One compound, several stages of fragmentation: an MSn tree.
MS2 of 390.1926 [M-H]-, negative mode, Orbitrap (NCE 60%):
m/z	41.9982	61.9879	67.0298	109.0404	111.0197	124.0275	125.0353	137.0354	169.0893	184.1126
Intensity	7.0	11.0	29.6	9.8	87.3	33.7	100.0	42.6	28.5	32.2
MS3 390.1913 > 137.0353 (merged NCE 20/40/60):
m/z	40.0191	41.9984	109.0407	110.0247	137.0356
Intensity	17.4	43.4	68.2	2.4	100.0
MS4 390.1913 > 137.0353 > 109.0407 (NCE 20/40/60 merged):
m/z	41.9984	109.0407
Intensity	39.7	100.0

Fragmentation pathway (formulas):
C22H24N5O2- -(C16H19N3)-> C6H5N2O2- -(CO)-> C5H5N2O-
{"formula": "C22H25N5O2", "class": "Indoles and derivatives / Pyrroloindoles", "smiles": "C=CC(C)(C)C12CC3C(=O)NC(Cc4cnc[nH]4)C(=O)N3C1Nc1ccccc12", "name": "3,12-Dihydroroquefortine"}
